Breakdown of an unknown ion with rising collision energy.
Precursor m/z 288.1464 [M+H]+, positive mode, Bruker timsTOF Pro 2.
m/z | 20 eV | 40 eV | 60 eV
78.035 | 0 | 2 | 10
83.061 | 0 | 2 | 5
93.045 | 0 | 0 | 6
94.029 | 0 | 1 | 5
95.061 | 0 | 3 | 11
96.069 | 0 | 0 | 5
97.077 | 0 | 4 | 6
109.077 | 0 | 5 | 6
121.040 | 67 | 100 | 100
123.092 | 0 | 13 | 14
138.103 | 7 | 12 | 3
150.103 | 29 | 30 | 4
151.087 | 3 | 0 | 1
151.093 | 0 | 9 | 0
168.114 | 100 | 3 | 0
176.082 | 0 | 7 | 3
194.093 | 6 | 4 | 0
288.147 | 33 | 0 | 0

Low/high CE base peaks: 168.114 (C8H14N3O+) / 121.040 (C6H5N2O+).
- Annotate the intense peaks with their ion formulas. 168.114 C8H14N3O+, 150.103 C8H12N3+, 138.103 C7H12N3+, 123.092 C7H11N2+, 121.040 C6H5N2O+, 95.061 C5H7N2+
- Formula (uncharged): C14H17N5O2
- Elucidated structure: Cn1ccnc1C1OCCC1NC(=O)Nc1cccnc1
